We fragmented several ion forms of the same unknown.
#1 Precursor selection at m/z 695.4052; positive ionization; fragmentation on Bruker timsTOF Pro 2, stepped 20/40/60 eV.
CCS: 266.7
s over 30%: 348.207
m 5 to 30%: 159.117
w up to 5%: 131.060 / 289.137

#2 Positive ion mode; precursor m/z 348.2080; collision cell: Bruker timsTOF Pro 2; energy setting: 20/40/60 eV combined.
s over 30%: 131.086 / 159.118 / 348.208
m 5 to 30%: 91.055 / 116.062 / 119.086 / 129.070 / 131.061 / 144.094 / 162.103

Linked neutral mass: 347.1990 from 695.4052 as [2M+H]+, 347.2007 from 348.2080 as [M+H]+
Which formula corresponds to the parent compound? C22H25N3O. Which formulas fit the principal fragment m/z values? from the [M+H]+ precursor, 159.118 C12H15+, 144.094 C11H12+, 131.086 C10H11+, 131.061 C8H7N2+, 129.070 C10H9+. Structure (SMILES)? CN(Cc1nc2ccccc2[nH]1)C(=O)C1(c2cc(C)cc(C)c2)CCC1.
